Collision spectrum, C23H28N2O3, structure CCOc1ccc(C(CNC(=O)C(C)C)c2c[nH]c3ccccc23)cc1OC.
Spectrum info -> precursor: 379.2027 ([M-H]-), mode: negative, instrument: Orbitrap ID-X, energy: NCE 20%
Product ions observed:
- S 30-100%: 379.2003
- M 5-30%: 250.0855 86.0603
